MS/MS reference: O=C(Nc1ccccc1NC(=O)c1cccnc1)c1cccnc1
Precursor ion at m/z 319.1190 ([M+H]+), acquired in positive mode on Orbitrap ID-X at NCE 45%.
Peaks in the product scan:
78.034 (22, C5H4N+), 80.049 (12, C5H6N+), 96.044 (4), 106.029 (100, C6H4NO+), 197.071 (26, C12H9N2O+), 240.077 (8, C13H10N3O2+), 301.109 (56, C18H13N4O+), 319.119 (35, C18H15N4O2+)
